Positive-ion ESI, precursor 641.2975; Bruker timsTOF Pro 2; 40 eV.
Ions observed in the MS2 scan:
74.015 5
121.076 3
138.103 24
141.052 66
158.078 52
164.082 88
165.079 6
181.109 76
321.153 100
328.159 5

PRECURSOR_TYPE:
[2M+H]+
Based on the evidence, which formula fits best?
C16H18F2N4O
Top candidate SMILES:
CC(NC(=O)NC1CCc2cn[nH]c2C1)c1c(F)cccc1F
